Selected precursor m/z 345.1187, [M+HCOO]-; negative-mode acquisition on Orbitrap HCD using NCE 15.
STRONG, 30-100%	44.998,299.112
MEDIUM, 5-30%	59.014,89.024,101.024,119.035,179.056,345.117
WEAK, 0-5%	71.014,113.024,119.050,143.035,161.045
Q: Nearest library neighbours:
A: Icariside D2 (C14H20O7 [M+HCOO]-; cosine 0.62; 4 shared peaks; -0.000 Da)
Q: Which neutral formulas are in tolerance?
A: C8H21FN6OS2 (+0.9 ppm), C14H20O7 (-1.4 ppm), C10H17ClN8O (-3.0 ppm), C15H24O2S2 (-4.2 ppm); 19 CHNOPSFCl formulas within 5 ppm
Q: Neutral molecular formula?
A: C14H20O7
Q: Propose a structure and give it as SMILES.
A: OCC1OC(OCCc2ccc(O)cc2)C(O)C(O)C1O
Q: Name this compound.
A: Salidroside
